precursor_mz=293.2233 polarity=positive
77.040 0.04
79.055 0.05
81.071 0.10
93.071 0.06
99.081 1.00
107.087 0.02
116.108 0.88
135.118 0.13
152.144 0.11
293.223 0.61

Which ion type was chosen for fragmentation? [M+H]+. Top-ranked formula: C17H28N2O2. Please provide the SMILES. O=C(NCC1CCOCC1)NC1CC2CC1C1CCCC21. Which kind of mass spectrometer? Bruker timsTOF Pro 2. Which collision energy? stepped 20/40/60 eV. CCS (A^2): 174.6.
